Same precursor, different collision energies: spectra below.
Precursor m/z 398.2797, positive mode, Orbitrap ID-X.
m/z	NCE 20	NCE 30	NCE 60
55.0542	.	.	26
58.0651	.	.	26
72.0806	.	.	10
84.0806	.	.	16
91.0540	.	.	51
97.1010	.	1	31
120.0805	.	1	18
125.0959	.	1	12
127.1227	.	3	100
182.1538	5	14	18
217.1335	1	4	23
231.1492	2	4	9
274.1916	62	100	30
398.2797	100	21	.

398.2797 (C24H36N3O2+) is most intense at low collision energy but is overtaken by 127.1227 (C7H15N2+) at high collision energy.
Adduct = [M+H]+
Fragments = 274.1916 C16H24N3O+, 217.1335 C13H17N2O+, 182.1538 C11H20NO+, 127.1227 C7H15N2+, 125.0959 C8H13O+, 120.0805 C8H10N+, 97.1010 C7H13+, 91.0540 C7H7+
Formula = C24H35N3O2
Smiles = O=C(CC1CCCCC1)N1CCCN(C2CCN(Cc3ccccc3)C2=O)CC1
